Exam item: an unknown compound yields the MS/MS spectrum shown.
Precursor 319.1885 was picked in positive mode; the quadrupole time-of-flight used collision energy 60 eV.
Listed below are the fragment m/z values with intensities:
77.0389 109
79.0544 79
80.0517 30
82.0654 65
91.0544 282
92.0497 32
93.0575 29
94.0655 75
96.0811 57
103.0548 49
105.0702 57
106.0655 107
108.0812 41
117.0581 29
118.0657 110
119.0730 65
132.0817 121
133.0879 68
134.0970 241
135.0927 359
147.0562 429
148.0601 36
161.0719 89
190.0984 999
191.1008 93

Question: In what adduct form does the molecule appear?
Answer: [M+H]+
Question: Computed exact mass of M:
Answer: 318.1804
Question: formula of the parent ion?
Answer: C15H23N6O2+
Question: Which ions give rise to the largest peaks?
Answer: 190.0984 C10H12N3O+; 161.0719 C9H9N2O+; 147.0562 C8H7N2O+; 135.0927 C8H11N2+; 118.0657 C8H8N+; 106.0655 C7H8N+; 79.0544 C6H7+; 77.0389 C6H5+
Question: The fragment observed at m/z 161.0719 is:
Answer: C9H9N2O+
Question: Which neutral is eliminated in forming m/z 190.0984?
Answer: C5H11N3O
Question: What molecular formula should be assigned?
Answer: C15H22N6O2
Question: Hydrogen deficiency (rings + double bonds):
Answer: 8
Question: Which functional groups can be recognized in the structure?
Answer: amide, tertiary amine, piperidine, pyrazole
Question: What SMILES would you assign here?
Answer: o1nc(C(C)C)nc1CN1CCCC(c2cc(C(N)=O)[nH]n2)C1
